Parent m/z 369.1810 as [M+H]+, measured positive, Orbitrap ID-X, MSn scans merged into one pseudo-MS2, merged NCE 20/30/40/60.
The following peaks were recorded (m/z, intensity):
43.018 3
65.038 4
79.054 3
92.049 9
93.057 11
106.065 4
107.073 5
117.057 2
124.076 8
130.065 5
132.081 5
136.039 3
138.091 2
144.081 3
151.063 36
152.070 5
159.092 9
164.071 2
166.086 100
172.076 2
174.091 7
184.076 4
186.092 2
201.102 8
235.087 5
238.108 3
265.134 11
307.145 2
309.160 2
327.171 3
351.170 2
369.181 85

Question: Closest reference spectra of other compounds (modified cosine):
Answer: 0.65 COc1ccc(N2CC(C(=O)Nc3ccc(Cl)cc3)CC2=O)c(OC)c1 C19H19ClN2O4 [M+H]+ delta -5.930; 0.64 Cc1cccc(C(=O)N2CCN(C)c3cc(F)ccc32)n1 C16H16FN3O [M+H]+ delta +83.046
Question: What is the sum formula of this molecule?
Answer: C21H24N2O4
Question: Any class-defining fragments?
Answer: 130.065 = indolylmethyl (quinolinium)
Question: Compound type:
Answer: Macroline alkaloids
Question: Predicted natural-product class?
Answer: Alkaloids / Tryptophan alkaloids
Question: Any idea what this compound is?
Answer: 19Z-16-epi-Voacarpine
Question: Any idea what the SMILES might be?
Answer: C1C2C(=CC)CN3C(Cc4c([nH]c5ccccc45)C13O)C2(CO)C(=O)OC
